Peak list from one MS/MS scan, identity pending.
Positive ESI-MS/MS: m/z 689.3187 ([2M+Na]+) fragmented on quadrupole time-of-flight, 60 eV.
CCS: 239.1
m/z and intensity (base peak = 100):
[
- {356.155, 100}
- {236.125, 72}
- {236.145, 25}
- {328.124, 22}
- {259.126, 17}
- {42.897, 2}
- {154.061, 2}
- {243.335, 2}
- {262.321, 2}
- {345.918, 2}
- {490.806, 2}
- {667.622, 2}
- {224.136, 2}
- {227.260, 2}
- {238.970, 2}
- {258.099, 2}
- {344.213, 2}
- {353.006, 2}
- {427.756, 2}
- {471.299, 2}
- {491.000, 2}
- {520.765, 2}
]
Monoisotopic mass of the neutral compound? 333.1653. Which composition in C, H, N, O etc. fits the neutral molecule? C18H21F2N3O. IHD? 9. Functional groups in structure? tertiary amine, benzene ring, pyrrolidine, aryl fluoride. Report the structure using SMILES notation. CCc1nnc(C23CCC2CCN3Cc2c(F)ccc(C)c2F)o1.
